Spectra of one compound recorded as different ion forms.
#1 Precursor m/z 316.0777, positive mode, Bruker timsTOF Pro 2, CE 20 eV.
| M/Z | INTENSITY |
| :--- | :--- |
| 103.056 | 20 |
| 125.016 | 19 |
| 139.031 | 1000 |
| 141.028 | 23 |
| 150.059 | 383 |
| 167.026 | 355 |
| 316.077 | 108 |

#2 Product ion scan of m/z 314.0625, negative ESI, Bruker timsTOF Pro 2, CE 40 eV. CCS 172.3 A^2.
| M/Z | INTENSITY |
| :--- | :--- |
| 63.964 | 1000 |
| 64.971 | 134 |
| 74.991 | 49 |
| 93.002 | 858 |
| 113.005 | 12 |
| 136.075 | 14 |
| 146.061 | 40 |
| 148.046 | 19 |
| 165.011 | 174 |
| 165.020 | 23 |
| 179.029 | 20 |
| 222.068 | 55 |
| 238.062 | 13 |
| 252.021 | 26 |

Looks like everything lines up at 315.0704 from 316.0777 as [M+H]+, 315.0698 from 314.0625 as [M-H]- neutral.
Empirical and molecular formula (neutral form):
C14H18ClNO3S
Fragment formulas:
from the [M-H]- precursor, 222.068 C12H13ClNO-, 165.011 C9H6ClO-, 93.002 C2H5O2S-, 74.991 C2H3OS-, 63.964 O2S-
Elucidated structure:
CC1C(NC(=O)CCc2ccccc2Cl)CCS1(=O)=O
